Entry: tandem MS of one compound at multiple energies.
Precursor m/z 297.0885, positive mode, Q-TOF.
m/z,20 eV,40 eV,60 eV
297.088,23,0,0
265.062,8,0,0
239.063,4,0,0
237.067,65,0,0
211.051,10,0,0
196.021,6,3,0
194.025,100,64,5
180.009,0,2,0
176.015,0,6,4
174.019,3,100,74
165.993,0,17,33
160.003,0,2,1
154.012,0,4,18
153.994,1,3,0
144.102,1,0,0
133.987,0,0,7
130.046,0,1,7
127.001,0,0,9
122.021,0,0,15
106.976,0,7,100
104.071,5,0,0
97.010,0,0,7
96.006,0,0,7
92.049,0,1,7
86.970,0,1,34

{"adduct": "[M+H]+", "fragments": "237.067 C9H12F3N2S+, 211.051 C7H10F3N2S+, 194.025 C7H7F3NS+, 174.019 C7H6F2NS+, 165.993 C5H3F3NS+, 154.012 C7H5FNS+", "formula": "C11H15F3N2O2S", "smiles": "C(F)(F)(F)c1csc(C(CC)NC(=O)C(C)OC)n1"}
